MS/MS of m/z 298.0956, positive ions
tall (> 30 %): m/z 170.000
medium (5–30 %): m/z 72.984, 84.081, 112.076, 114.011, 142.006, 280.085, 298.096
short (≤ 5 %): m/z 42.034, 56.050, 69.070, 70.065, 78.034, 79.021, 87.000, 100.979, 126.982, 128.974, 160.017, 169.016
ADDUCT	[M+H]+
NEUTRAL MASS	297.0880
CANDIDATE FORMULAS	C13H16ClN3O3 (+1.0 ppm), C14H11F4N3 (-2.0 ppm), C10H17ClFN3O4 (-2.8 ppm), C11H20FNO3S2 (+4.9 ppm); 18 CHNOPSFCl formulas within 5 ppm
FORMULA	C13H16ClN3O3
PRECURSOR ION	C13H17ClN3O3+
FRAGMENTS	280.085 C13H15ClN3O2+; 170.000 C7H5ClNO2+; 169.016 C7H6ClN2O+; 142.006 C6H5ClNO+; 126.982 C5H2ClNO+; 114.011 C5H5ClN+; 112.076 C6H10NO+; 84.081 C5H10N+
NEUTRAL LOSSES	H2O (water) to 280.085
RDBE	7
SMILES	COc1ncc(C(=O)NC2CCCCNC2=O)cc1Cl
INSTRUMENT	Orbitrap ID-X
COLLISION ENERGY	NCE 20/30/60 merged
